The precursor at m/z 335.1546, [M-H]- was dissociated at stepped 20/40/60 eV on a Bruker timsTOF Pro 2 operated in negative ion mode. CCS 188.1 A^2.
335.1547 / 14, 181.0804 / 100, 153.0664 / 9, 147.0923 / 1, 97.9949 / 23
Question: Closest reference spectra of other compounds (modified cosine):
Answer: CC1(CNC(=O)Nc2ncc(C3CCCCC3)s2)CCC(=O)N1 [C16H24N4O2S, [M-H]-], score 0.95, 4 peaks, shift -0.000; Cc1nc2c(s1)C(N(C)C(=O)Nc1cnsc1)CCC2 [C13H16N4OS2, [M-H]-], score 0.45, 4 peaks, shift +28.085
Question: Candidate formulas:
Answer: C16H24N4O2S (-0.4 ppm), C10H23F3N4O5 (-0.5 ppm), C19H20N4O2 (+9.7 ppm); 42 CHNOPSFCl formulas within 10 ppm
Question: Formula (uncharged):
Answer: C16H24N4O2S
Question: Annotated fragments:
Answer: 181.0804 C9H13N2S-, 153.0664 C7H9N2O2-, 97.9949 C3H2N2S-
Question: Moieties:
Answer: amide, urea, thiazole
Question: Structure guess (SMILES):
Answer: NC(=O)CC1CC(NC(=O)Nc2ncc(C3CCCCC3)s2)C1
